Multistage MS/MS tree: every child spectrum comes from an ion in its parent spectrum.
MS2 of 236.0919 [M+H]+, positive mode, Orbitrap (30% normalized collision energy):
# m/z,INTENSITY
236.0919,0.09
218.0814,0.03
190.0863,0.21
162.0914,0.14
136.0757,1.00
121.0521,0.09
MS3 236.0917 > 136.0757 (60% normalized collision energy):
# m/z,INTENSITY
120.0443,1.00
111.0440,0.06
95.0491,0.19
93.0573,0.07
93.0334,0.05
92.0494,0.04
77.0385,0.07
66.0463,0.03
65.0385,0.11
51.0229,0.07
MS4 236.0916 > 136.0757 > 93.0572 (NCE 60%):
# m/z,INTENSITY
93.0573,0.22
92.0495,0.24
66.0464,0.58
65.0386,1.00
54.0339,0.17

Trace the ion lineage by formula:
C12H14NO4+ -(C4H4O3)-> C8H10NO+ -(C2H3O)-> C6H7N+
FORMULA: C12H13NO4
SMILES: OC(=O)C1CC(=O)N(c2ccccc2OC)C1
